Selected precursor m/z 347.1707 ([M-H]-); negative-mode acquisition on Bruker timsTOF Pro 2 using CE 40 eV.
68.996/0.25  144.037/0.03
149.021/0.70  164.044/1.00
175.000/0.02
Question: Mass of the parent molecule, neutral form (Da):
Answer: 348.1773
Question: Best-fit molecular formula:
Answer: C15H23F3N4O2
Question: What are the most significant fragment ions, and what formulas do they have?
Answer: 164.044 C5H5F3N3-; 144.037 C5H4F2N3-; 68.996 CF3-
Question: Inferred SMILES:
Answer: C1OC(CCNC(=O)Nc2cn(C)nc2C(F)(F)F)CCC1(C)C
